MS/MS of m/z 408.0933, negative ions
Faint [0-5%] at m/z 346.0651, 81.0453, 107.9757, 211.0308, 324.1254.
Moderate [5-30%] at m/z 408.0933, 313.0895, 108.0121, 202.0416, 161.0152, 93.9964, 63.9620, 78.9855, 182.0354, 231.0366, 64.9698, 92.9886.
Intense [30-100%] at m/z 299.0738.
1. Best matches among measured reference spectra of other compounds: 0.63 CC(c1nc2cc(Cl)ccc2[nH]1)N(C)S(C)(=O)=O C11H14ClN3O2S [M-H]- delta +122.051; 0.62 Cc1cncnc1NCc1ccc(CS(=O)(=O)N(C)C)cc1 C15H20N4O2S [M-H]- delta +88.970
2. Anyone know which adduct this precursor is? [M-H]-
3. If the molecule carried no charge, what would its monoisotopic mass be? 409.1020
4. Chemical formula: C17H17F2N5O3S
5. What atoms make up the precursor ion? C17H16F2N5O3S-
6. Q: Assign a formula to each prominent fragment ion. 346.0651 C16H13FN3O3S-; 313.0895 C16H11F2N4O-; 108.0121 C2H6NO2S-; 93.9964 CH4NO2S-; 92.9886 CH3NO2S-; 78.9855 CH3O2S-; 64.9698 HO2S-; 63.9620 O2S-
7. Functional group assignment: amide; sulfonamide; guanidine; benzene ring; pyridine; aryl fluoride
8. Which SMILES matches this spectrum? CN1C(N)=NC(C)(c2cc(NC(=O)c3ccc(F)cn3)ccc2F)CS1(=O)=O
9. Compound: Verubecestat
10. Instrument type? Orbitrap ID-X
11. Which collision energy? NCE 20/30/60 merged
